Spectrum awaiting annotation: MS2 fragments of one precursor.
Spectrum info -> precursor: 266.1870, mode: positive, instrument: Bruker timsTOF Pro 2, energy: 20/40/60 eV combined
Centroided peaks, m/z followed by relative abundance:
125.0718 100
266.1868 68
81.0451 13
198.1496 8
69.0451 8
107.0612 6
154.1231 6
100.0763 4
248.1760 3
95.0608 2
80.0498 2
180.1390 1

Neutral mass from [M+H]+: 266.1870 - 1.0073 = 265.1797 Da.
7 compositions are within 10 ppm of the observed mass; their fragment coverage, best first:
C14H23N3O2 +2.6 ppm, 100%
C12H28NO3P -3.6 ppm, 74%
C7H20FN9O +8.4 ppm, 20%
C7H23N9S 0.0 ppm, 15%
C11H24FN3O3 -1.7 ppm, 4%
Note: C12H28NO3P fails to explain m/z 69.0451, but C14H23N3O2 accounts for it as C3H5N2+.
C14H23N3O2 (+2.6 ppm, RDBE 5) gives the best fit to the product ions.
Which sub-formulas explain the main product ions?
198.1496 C11H20NO2+, loss of C3H4N2
125.0718 C6H9N2O+, loss of C8H15NO
107.0612 C6H7N2+, loss of C8H17NO2
81.0451 C4H5N2+, loss of C10H19NO2
69.0451 C3H5N2+, loss of C11H19NO2
Compound: OC(CN1CCOC2CCCCC21)Cn1cccn1; Formula: C14H23N3O2
